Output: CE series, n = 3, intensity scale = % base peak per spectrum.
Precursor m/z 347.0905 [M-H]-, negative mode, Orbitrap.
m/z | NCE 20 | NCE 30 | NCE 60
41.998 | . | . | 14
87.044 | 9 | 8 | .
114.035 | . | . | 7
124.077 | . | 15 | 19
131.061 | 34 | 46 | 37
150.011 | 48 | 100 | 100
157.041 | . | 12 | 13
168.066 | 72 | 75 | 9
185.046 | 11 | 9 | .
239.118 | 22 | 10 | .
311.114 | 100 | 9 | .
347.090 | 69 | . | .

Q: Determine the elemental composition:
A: C16H17ClN4O3
Q: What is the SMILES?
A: O=C(NC1CCC(C(=O)O)CC1)c1cnnn1-c1ccccc1Cl
